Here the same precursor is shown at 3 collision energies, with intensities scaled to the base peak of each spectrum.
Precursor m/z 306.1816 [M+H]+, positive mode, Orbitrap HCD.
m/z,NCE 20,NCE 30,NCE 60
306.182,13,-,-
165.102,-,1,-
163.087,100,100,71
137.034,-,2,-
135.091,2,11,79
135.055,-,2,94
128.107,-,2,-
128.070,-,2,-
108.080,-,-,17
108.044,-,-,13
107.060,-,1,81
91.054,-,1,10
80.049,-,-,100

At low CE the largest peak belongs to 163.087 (C9H11N2O+); by high CE, 80.049 (C5H6N+) is largest.
1. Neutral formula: C16H23N3O3
2. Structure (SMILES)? CCn1cc(C(=O)N2CCCCC2CC(=O)O)c(C2CC2)n1
